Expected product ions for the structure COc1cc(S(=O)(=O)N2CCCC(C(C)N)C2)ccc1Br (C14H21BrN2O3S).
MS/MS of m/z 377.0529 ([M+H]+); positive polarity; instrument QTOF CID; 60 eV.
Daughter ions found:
75.024 4
76.031 4
77.039 16
78.047 41
82.065 3
84.081 2
96.081 8
105.034 4
110.097 4
154.950 100
156.965 11
162.059 4
169.937 59
182.956 5
184.960 60
212.968 6
Ion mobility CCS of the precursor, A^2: 179.6
